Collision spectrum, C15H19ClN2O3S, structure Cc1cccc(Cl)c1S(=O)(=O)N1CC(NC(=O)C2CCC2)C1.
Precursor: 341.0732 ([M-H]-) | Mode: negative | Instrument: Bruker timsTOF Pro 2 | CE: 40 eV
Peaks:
  peak(63.962, 9)
  peak(64.969, 20)
  peak(91.981, 12)
  peak(96.046, 100)
  peak(97.066, 31)
  peak(124.077, 91)
  peak(125.016, 14)
  peak(140.023, 8)
  peak(140.026, 6)
  peak(148.025, 5)
  peak(188.978, 31)
  peak(194.029, 36)
  peak(203.987, 8)
  peak(218.006, 5)
  peak(313.041, 21)
  peak(341.069, 17)
CCS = 180.3
